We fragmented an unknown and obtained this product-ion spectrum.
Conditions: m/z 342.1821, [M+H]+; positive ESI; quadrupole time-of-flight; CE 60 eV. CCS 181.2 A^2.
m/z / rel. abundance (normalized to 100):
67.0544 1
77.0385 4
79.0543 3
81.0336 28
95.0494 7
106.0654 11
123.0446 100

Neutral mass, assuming [M+H]+: 342.1821 - 1.0073 = 341.1748 Da.
Got 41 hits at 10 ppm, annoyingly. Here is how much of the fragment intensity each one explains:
C12H23N9OS +0.6 ppm, 100%
C16H24FN3O4 -0.8 ppm, 100%
C19H23N3O3 +2.6 ppm, 100%
Candidate C19H23N3O3 preferred (+2.6 ppm, RDBE 10); candidates such as C12H23N9OS achieve the same coverage only with more heteroatom kinds.
Proposed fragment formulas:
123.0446 C7H7O2+, loss of C12H17N3O
106.0654 C7H8N+, loss of C12H16N2O3
95.0494 C6H7O+, loss of C13H17N3O2
81.0336 C5H5O+, loss of C14H19N3O2
77.0385 C6H5+, loss of C13H19N3O3
Which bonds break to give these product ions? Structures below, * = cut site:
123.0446 *C(=O)c1cc(C)oc1C
106.0654 *c1cc(CC)ccn1
95.0494 *c1cc(C)oc1C
Taken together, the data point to 1-(2,5-dimethylfuran-3-carbonyl)-4-(4-ethylpyridine-2-carbonyl)piperazine (C19H23N3O3; CCc1ccnc(C(=O)N2CCN(C(=O)c3cc(C)oc3C)CC2)c1).
